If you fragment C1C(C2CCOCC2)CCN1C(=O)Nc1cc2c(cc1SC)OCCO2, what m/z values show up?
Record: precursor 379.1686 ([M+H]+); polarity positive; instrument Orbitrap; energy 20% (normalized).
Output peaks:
156.1381 (52), 182.1174 (100), 224.0375 (21), 379.1679 (14)
